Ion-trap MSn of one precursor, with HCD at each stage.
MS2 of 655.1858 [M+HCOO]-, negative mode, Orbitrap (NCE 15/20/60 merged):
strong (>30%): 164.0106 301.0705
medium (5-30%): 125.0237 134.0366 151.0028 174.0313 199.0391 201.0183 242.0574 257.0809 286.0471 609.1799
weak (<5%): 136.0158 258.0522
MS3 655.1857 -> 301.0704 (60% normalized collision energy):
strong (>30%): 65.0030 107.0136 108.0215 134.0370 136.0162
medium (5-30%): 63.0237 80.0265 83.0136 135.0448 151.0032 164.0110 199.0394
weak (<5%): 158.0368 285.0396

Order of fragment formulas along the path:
C29H35O17- -(C13H22O11)-> C16H13O6-
{"formula": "C28H34O15", "np_class": "Shikimates and Phenylpropanoids; Flavonoids; Flavanones", "name": "hesperidin", "smiles": "COc1ccc(C2CC(=O)c3c(O)cc(OC4OC(COC5OC(C)C(O)C(O)C5O)C(O)C(O)C4O)cc3O2)cc1O"}
